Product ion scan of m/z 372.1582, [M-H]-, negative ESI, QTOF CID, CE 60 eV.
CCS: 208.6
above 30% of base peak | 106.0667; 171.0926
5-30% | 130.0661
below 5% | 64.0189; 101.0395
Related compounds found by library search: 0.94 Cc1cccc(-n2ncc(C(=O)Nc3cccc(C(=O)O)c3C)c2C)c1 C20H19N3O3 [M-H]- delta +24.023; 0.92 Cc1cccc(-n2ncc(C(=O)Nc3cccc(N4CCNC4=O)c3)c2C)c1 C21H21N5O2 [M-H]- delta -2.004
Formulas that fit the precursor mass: C20H19N7O (+1.0 ppm), C18H24N5O2P (-3.4 ppm), C11H25ClFN7O4 (+3.8 ppm), C10H25FN7O5P (+4.3 ppm), C16H27N3O5S (-4.5 ppm); 73 CHNOPSFCl formulas within 10 ppm
Give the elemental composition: C20H19N7O
Product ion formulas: 171.0926 C11H11N2-; 106.0667 C7H8N-; 64.0189 C4H2N-
Predicted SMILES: Cc1ccc(-n2nc(C(=O)NC(c3ccccc3)c3nnn[nH]3)cc2C)cc1
Name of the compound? 5-methyl-1-(4-methylphenyl)-N-[phenyl(1H-1,2,3,4-tetrazol-5-yl)methyl]-1H-pyrazole-3-carboxamide
